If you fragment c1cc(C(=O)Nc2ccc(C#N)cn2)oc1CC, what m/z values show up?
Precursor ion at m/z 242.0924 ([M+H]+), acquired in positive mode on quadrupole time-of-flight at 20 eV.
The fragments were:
242.093[25] (C13H12N3O2+)
224.082[33] (C13H10N3O+)
186.067[12] (C10H8N3O+)
146.036[16] (C7H4N3O+)
123.045[100] (C7H7O2+)
103.030[2] (C6H3N2+)
97.065[29] (C6H9O+)
Collision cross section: 157.6
